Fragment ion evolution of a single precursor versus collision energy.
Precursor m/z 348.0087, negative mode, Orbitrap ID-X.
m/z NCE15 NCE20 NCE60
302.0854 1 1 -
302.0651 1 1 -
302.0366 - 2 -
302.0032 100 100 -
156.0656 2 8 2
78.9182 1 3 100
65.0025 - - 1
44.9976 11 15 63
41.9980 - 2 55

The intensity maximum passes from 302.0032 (C11H13BrNO4-) at low energy to 78.9182 (Br-) at high energy.
Adduct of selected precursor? [M+HCOO]-. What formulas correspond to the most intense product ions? 302.0032 C11H13BrNO4-, 78.9182 Br-, 41.9980 CNO-. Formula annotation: C11H14BrNO4. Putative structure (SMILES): O=C(NCC1(O)CCOCC1)c1ccc(Br)o1.
